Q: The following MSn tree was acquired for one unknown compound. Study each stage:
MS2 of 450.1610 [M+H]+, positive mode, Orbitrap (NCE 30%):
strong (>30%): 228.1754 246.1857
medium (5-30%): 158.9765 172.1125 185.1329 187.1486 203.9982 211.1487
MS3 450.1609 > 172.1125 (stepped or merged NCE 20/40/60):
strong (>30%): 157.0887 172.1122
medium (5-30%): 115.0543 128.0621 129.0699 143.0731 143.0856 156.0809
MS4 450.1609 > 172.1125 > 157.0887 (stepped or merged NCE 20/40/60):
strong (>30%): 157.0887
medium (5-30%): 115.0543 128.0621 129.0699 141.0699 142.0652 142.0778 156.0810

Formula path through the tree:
C24H30Cl2NO3+ -(C12H16Cl2O3)-> C12H14N+ -(CH3)-> C11H11N+
Chemical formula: C24H29Cl2NO3. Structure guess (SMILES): CC1c2cccc(CCC(C)(C)O)c2CC(CO)N1C(=O)Cc1c(Cl)cccc1Cl. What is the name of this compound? Mevidalen.
